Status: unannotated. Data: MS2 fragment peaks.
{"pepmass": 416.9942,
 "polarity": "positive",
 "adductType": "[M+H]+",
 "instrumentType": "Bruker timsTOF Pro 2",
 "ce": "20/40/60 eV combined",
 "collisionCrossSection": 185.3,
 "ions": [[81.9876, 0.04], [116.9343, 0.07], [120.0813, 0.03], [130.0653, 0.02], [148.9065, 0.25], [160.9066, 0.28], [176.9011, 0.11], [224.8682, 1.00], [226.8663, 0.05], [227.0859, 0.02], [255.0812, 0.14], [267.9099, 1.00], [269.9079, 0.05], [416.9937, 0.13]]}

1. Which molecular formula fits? C15H17BrN2O3S2
2. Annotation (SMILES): CCc1ccccc1NC(=O)CN(C)S(=O)(=O)c1ccc(Br)s1
